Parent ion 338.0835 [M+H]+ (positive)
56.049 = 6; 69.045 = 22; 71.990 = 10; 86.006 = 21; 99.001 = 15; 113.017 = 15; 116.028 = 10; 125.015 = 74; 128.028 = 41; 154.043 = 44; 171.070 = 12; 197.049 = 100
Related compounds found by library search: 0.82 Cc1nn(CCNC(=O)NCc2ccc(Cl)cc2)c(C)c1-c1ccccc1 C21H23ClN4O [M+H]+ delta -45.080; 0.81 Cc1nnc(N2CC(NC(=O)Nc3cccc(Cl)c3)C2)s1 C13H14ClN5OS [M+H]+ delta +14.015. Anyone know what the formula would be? C14H16ClN5OS. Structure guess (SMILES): Cc1nnc(N2CC(NC(=O)NCc3ccc(Cl)cc3)C2)s1. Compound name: 1-[(4-Chlorophenyl)methyl]-3-[1-(5-methyl-1,3,4-thiadiazol-2-yl)azetidin-3-yl]urea. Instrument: Orbitrap ID-X. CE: NCE 60%.
